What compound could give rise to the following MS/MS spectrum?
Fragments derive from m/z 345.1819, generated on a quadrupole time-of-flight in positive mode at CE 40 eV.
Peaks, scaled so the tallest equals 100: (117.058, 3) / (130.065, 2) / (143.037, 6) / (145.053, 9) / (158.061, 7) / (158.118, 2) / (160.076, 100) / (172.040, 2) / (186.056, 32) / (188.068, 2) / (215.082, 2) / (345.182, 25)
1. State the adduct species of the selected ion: [M+H]+
2. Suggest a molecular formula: C19H24N2O4
3. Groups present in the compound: amide; methoxy; benzene ring; pyridine; morpholine
4. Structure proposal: COCC1CN(C(=O)c2c(OC)cnc3ccccc23)CC(C)(C)O1
5. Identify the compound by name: 3-methoxy-4-[6-(methoxymethyl)-2,2-dimethylmorpholine-4-carbonyl]quinoline
